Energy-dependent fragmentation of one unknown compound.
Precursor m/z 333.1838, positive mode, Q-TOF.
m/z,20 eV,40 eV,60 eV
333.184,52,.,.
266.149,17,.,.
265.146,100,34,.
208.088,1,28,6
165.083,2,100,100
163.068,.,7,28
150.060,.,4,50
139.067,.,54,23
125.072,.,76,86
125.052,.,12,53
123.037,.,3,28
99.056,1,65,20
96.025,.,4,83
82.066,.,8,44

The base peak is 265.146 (C13H18FN4O+) when the collision energy is low and 165.083 (C9H10FN2+) when it is high.
What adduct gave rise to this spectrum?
[M+H]+
Provide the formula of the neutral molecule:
C16H21FN6O
Name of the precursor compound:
3-[1-(3-fluoropyridin-2-yl)pyrrolidin-3-yl]-1-[3-(1H-imidazol-1-yl)propyl]urea
Molecular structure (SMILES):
O=C(NCCCn1ccnc1)NC1CCN(c2ncccc2F)C1
